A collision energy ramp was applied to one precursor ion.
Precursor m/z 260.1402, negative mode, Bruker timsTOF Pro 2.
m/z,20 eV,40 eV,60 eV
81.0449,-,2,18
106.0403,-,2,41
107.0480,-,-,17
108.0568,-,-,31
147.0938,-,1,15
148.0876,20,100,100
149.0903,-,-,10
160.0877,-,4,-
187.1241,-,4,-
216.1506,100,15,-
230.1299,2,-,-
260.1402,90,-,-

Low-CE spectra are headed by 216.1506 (C13H18N3-); high-CE spectra are headed by 148.0876 (C8H10N3-).
{"adduct": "[M-H]-", "fragments": "216.1506 C13H18N3-, 148.0876 C8H10N3-, 147.0938 C9H11N2-, 108.0568 C5H6N3-, 106.0403 C5H4N3-", "formula": "C14H19N3O2", "smiles": "Cc1cc(N2CCC(C)(C(=O)O)C2)nc(C2CC2)n1"}
